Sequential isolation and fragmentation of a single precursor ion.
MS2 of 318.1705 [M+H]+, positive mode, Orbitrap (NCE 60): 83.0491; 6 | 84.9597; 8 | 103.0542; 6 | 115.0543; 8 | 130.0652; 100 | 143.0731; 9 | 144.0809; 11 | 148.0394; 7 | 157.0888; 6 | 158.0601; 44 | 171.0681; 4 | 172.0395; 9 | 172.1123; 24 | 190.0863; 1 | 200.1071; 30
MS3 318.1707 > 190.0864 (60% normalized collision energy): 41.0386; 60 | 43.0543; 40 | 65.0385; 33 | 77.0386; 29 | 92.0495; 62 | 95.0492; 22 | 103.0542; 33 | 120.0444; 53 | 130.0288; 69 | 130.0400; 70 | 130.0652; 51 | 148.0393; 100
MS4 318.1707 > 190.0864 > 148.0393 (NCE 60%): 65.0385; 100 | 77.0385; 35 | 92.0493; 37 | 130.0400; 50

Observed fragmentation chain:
C18H24NO4+ -(C7H12O2)-> C11H12NO2+ -(C3H6)-> C8H6NO2+
Formula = C18H23NO4
Class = Organoheterocyclic compounds / Indoles and derivatives
Smiles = C(C)CN1C(=O)C(O)(C2COC(C)(C)CC2=O)c2ccccc21
